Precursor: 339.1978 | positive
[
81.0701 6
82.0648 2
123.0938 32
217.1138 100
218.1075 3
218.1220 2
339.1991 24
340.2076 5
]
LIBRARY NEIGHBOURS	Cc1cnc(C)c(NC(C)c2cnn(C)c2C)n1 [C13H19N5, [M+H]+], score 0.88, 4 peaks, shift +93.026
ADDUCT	[M+H-H2O]+
CANDIDATE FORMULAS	C20H25FN4O (-0.4 ppm), C22H29ClN2 (-2.4 ppm), C19H29FO5 (+3.3 ppm), C13H22F2N10 (+3.9 ppm), C10H29ClN10S (+7.0 ppm); 43 CHNOPSFCl formulas within 10 ppm
FORMULA	C20H25FN4O
RDBE	10
SMILES	CC1(C)CN(C(=O)CC2(CN)CC2)C1c1nccn1-c1cccc(F)c1
INSTRUMENT	Bruker timsTOF Pro 2
COLLISION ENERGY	20 eV
CCS	181.3
